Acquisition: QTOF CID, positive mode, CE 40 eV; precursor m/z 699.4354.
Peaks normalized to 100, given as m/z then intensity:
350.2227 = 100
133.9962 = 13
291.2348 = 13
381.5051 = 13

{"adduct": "[2M+H]+", "formula": "C22H27N3O", "precursor_ion": "C44H55N6O2+", "fragments": "350.2227 C22H28N3O+"}
